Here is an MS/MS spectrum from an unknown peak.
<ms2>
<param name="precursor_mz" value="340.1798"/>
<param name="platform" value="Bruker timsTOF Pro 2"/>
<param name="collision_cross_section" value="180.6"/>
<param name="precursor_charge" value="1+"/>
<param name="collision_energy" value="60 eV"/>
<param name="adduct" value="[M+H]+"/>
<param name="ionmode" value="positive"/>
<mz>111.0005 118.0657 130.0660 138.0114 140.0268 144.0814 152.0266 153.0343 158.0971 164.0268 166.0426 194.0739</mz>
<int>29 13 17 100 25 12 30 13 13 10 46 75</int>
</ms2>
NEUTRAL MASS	339.1714
PRECURSOR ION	C17H27ClN3O2+
FRAGMENTS	194.0739 C11H13ClN+, 166.0426 C9H9ClN+, 152.0266 C8H7ClN+, 138.0114 C7H5ClN+, 111.0005 C6H4Cl+
FORMULA	C17H26ClN3O2
SMILES	CC(CO)C(C)NC(=O)NC1CCCN(c2ccccc2Cl)C1
